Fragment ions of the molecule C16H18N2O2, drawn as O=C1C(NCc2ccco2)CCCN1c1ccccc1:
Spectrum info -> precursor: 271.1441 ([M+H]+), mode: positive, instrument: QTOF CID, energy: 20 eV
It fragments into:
81.034 100
146.097 31
150.092 6
191.119 8
203.118 44
243.151 6
253.133 20
271.145 59
Collision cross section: 230.8
